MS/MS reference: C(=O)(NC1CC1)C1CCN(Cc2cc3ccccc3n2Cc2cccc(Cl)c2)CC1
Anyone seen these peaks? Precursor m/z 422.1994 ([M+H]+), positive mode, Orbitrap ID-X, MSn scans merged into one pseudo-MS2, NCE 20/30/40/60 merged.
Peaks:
minor [below 5%]: [190.0651 204.0808 215.0731 252.0573]
moderate [5-30%]: [125.0152 189.0699 214.0653 216.0809]
major [above 30% of base peak]: [217.0887 218.0965 219.1043 254.0728]
